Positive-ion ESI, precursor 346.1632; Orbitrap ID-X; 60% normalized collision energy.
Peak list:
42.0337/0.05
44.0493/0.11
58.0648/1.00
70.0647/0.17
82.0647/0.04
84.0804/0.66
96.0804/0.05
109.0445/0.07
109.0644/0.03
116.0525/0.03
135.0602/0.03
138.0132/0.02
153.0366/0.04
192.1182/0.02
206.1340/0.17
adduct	[M+H]+
neutral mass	345.1563
candidate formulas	C20H24FNOS (-1.0 ppm), C12H28NO8P (+1.9 ppm), C17H22F3NO3 (+2.2 ppm), C11H24FN3O8 (+3.4 ppm), C15H27N3O2S2 (+4.2 ppm); 24 CHNOPSFCl formulas within 5 ppm
formula	C20H24FNOS
diagnostic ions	109.0445 = fluorobenzyl; 84.0804 = tetrahydropyridinium (piperidine type)
rdbe	9
groups	methoxy; tertiary amine; thioether; benzene ring; piperidine; aryl fluoride
smiles	COc1ccc(SCC2CN(C)CCC2c2ccc(F)cc2)cc1
